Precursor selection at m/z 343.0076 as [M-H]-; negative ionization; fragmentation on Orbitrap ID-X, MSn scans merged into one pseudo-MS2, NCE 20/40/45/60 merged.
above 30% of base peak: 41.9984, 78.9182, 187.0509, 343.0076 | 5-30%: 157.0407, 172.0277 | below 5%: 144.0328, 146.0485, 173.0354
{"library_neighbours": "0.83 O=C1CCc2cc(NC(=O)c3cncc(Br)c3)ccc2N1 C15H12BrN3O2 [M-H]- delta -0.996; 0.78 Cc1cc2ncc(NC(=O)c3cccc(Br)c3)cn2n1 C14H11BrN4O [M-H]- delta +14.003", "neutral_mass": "344.0160", "formula": "C16H13BrN2O2", "fragments": "187.0509 C10H7N2O2-, 172.0277 C9H4N2O2-, 157.0407 C9H5N2O-, 78.9182 Br-, 41.9984 CNO-", "diagnostic_ions": "78.9182 = bromide; 41.9984 = cyanate", "groups": "amide, lactam, benzene ring, aryl bromide", "name": "3-bromo-N-(1-methyl-2-oxo-2,3-dihydro-1H-indol-5-yl)benzamide", "smiles": "N(C(=O)c1cccc(Br)c1)c1ccc2c(c1)CC(=O)N2C"}
